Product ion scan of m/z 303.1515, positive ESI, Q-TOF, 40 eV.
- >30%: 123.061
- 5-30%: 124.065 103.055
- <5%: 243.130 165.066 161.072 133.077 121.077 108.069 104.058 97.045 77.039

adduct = [M+H]+
neutral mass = 302.1431
formula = C17H19FN2O2
smiles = COCC(=O)Nc1cccc(NCc2cc(F)ccc2C)c1
